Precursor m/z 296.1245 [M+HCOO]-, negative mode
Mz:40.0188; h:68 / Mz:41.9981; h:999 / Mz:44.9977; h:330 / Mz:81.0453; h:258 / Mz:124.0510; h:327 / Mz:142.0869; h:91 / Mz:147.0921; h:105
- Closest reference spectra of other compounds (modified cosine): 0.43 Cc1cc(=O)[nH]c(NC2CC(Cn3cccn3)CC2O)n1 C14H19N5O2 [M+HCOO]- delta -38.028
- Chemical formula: C12H17N3O3
- Anyone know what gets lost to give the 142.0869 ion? C6H6N2O3
- What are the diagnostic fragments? 41.9981 = cyanate
- Canonical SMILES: C(=O)(NC1CCC(C(=O)O)CC1)c1cc(C)[nH]n1
- Which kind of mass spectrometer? Orbitrap ID-X
- Energy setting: NCE 60
